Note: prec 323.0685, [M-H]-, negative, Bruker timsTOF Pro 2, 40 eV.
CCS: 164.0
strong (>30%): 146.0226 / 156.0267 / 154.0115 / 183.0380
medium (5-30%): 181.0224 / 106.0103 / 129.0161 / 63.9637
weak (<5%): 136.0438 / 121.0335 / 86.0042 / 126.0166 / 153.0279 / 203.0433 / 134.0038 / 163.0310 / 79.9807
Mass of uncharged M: 324.0755
Candidate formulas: C12H15F3N2O3S (+0.7 ppm), C10H18ClN4O4P (+1.1 ppm), C15H17FN2OS2 (-2.6 ppm), C7H19ClF2N6S2 (-3.5 ppm); 86 CHNOPSFCl formulas within 10 ppm
Elemental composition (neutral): C12H15F3N2O3S
Structure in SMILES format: CCCCS(=O)(=O)NCC(=O)Nc1ccc(F)c(F)c1F
